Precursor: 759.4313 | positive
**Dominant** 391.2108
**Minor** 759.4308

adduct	[2M+Na]+
formula	C21H28N4O2
fragments	391.2108 C21H28N4NaO2+
instrument	Bruker timsTOF Pro 2
collision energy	stepped 20/40/60 eV
ccs	261.5
